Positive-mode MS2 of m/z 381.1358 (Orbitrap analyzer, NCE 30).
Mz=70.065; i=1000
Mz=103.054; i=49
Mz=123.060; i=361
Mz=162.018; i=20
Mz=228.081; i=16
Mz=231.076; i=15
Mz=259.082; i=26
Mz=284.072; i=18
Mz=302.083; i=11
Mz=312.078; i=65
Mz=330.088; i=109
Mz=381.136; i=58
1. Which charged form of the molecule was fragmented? [M+H]+
2. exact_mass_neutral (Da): 380.1285
3. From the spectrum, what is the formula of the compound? C20H17FN4O3
4. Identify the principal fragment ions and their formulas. 330.088 C19H12N3O3+, 312.078 C16H11FN3O3+, 123.060 C8H8F+, 103.054 C8H7+, 70.065 C4H8N+
5. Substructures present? lactam, benzene ring, aryl fluoride
6. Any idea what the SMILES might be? O=C1c2cc3nnn(CCc4cccc(F)c4)c(=O)c3cc2OCN1C1CC1
7. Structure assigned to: Tulrampator
